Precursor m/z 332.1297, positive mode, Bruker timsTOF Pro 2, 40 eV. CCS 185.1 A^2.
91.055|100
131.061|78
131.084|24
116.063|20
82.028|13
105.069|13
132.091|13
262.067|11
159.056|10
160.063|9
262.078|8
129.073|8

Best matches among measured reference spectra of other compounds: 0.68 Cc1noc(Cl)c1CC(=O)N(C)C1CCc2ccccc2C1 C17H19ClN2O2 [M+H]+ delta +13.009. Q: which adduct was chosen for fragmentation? [M+Na]+. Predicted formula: C16H23NO3S. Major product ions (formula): 131.084 C10H11+; 105.069 C8H9+; 91.055 C7H7+; 82.028 C4H4NO+. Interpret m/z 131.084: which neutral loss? C6H12NNaO3S. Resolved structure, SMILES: Cc1ccccc1C1CC(C)N(C(=O)CCS(C)(=O)=O)C1.
